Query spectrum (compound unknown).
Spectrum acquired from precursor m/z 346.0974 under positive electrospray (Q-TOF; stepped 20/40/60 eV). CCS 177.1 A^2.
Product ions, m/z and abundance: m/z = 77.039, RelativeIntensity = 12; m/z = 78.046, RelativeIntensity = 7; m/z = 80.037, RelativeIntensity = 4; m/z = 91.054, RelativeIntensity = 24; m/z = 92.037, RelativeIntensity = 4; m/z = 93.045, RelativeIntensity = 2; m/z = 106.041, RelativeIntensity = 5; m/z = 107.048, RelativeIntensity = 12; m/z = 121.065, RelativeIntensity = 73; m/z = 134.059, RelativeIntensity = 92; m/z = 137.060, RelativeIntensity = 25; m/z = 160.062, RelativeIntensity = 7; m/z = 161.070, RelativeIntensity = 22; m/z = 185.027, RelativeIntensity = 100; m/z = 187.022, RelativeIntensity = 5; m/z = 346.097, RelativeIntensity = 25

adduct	[M+H]+
formula	C15H15N5O3S
smiles	COc1ccc(S(=O)(=O)Nc2cccnc2-n2cncn2)c(C)c1
name	4-methoxy-2-methyl-N-[2-(1H-1,2,4-triazol-1-yl)pyridin-3-yl]benzene-1-sulfonamide
